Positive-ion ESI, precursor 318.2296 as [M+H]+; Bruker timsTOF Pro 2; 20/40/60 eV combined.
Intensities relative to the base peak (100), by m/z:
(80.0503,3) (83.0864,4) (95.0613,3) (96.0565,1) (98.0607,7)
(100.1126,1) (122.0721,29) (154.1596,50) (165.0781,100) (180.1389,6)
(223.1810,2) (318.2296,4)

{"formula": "C17H27N5O", "smiles": "O=C(NCCNc1ncccn1)N(CC1CC1)C1CCCCC1"}
